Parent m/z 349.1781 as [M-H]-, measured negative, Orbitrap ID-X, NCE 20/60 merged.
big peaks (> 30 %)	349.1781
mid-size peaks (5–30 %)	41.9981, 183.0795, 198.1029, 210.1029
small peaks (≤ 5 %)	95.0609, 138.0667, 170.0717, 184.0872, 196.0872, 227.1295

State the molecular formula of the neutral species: C19H22N6O
What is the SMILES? Cc1cc(C(=O)N2CCC(c3nc(-c4ccccc4)n[nH]3)CC2)nn1C
